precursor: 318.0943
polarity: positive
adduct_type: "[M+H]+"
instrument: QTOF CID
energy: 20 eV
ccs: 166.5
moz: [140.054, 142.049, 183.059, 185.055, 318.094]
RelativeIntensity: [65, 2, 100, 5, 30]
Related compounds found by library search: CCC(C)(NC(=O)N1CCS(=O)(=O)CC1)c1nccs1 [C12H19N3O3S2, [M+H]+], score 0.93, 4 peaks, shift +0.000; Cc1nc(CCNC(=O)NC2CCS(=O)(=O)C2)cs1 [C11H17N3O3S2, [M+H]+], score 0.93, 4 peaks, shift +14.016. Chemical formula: C12H19N3O3S2. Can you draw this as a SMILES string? CCC(NC(=O)N1CCS(=O)(=O)CC1)c1nc(C)cs1.
